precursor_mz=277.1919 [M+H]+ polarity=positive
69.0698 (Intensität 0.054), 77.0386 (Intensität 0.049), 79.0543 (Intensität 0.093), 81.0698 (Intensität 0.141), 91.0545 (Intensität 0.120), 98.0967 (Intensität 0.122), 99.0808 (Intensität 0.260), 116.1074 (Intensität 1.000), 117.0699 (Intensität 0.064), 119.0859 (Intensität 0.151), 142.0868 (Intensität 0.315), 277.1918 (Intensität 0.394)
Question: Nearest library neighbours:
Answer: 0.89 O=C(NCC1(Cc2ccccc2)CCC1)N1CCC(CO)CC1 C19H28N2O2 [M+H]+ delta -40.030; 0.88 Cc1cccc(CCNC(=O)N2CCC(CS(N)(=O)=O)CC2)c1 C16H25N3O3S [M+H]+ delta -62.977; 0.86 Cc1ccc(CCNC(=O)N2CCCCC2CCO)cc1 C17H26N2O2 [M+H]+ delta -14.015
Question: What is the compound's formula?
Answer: C16H24N2O2
Question: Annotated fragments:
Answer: 142.0868 C7H12NO2+, 119.0859 C9H11+, 116.1074 C6H14NO+, 99.0808 C6H11O+, 81.0698 C6H9+
Question: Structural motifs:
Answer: alcohol, urea, benzene ring, pyrrolidine
Question: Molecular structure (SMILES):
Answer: Cc1cccc(CCNC(=O)N2CCC(CCO)C2)c1
Question: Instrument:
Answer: Bruker timsTOF Pro 2
Question: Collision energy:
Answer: 20/40/60 eV combined
Question: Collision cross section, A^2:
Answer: 165.0
